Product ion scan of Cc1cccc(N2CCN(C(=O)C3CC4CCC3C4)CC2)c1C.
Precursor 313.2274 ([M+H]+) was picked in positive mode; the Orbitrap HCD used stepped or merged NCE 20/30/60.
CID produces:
strong (>30%): 95.0852 [C7H11+] 191.1542 [C12H19N2+] 313.2274 [C20H29N2O+]
medium (5-30%): 67.0538 [C5H7+] 123.0803 [C8H11O+] 130.0649 [C9H8N+] 142.1226 148.1119 [C10H14N+] 158.0599
weak (<5%): 189.1386 [C12H17N2+]
